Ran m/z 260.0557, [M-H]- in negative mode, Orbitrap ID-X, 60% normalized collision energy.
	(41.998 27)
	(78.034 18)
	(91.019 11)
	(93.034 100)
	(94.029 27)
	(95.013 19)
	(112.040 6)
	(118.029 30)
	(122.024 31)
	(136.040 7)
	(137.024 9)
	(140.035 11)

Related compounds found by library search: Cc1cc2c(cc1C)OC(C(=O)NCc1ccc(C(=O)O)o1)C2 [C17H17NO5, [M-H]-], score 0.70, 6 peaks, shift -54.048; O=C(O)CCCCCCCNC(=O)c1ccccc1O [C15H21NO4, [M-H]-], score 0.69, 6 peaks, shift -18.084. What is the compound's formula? C13H11NO5. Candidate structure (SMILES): C(=O)(NC1=CC(=O)C2OC2C1O)c1ccccc1O. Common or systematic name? (+)-DHMEQ.
